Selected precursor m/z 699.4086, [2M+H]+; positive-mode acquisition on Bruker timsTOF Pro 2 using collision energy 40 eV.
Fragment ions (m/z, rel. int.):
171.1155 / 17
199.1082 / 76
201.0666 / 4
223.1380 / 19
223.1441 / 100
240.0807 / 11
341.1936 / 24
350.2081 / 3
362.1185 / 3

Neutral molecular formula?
C18H27N3O4
Write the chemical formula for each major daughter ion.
223.1441 C12H19N2O2+; 199.1082 C9H15N2O3+
Top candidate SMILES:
COc1ccc(CCNC(=O)C(C)NC(=O)NCC2CCCO2)cc1
